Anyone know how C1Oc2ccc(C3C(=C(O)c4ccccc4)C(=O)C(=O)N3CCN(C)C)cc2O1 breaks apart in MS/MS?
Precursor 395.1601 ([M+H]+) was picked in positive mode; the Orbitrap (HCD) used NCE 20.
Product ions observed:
72.0804 0.13 (C4H10N+),
279.0653 0.04 (C17H11O4+),
334.1073 0.06 (C20H16NO4+),
350.1018 0.14 (C20H16NO5+),
377.1493 0.09 (C22H21N2O4+),
395.1599 1.00 (C22H23N2O5+)
